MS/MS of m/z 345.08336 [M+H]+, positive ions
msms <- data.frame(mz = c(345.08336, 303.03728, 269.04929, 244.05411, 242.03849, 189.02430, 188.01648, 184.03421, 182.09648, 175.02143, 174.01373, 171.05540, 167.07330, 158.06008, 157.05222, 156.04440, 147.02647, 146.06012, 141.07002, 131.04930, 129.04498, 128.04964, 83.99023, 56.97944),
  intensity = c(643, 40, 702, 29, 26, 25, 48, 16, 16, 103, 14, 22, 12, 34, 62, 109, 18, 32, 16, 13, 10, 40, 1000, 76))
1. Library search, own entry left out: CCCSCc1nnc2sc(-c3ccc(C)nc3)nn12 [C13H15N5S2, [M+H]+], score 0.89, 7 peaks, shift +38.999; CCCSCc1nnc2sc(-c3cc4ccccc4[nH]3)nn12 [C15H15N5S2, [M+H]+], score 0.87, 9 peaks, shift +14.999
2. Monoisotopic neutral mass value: 344.0766
3. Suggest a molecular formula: C16H16N4OS2
4. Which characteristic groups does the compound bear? thioether, benzene ring, furan
5. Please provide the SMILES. Cc1c(-c2nn3c(CSC(C)C)nnc3s2)oc2ccccc12
6. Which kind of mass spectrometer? Orbitrap ID-X
7. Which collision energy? stepped or merged NCE 20/30/60
